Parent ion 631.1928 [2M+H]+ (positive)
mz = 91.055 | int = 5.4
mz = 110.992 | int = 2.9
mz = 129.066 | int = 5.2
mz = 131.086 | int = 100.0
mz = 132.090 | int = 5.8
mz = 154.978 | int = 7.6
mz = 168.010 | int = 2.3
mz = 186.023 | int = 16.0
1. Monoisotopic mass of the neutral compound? 315.0929
2. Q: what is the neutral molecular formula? C17H17NO3S
3. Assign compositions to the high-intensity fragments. 186.023 C7H8NO3S+, 131.086 C10H11+, 91.055 C7H7+
4. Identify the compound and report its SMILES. s1c(C(=O)O)ccc1C(=O)N(C)C1CCc2ccccc2C1
5. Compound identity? 5-[methyl(1,2,3,4-tetrahydronaphthalen-2-yl)carbamoyl]thiophene-2-carboxylic acid
6. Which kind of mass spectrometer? Bruker timsTOF Pro 2
7. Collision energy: 60 eV
